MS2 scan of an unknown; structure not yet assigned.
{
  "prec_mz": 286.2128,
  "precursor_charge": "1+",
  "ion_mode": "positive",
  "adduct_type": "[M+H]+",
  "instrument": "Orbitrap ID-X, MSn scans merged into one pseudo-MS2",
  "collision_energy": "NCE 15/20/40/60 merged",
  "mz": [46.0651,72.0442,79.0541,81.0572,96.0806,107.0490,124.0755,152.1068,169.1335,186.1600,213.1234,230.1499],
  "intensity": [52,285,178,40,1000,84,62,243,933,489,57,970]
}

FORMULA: C14H27N3O3
SMILES: C1CC(N)C(NC(=O)OC(C)(C)C)CC1C(=O)N(C)C
